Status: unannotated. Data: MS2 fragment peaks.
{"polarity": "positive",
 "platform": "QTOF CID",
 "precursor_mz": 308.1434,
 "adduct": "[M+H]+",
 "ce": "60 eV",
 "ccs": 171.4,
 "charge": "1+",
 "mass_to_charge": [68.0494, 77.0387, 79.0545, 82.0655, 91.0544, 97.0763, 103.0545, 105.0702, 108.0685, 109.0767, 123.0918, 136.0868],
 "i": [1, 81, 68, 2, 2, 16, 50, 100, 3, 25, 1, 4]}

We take [M+H]+, so the intact neutral weighs 308.1434 - 1.0073 = 307.1361 Da.
30 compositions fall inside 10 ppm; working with C15H21N3O2S (+2.2 ppm; RDBE 7).
Candidate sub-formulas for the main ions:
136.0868 C7H10N3+, loss of C8H12O2S
109.0767 C6H9N2+, loss of C9H13NO2S
105.0702 C8H9+, loss of C7H13N3O2S
103.0545 C8H7+, loss of C7H15N3O2S
97.0763 C5H9N2+, loss of C10H13NO2S
77.0387 C6H5+, loss of C9H17N3O2S; phenyl
Here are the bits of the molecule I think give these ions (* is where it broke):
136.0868 *NCCn1nc(C)cc1C
109.0767 *Cn1nc(C)cc1C
105.0702 *c1ccc(C)c(C)c1
103.0545 *c1ccc(C)c(C)c1
Note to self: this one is Cc1cc(C)n(CCNS(=O)(=O)c2ccc(C)c(C)c2)n1, C15H21N3O2S.
